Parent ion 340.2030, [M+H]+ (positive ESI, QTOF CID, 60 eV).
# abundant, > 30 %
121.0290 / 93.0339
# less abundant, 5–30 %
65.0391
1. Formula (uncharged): C20H25N3O2
2. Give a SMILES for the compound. Cc1cc(C2CCCN(C(=O)c3ccc(OCC4CC4)cc3)C2)n[nH]1
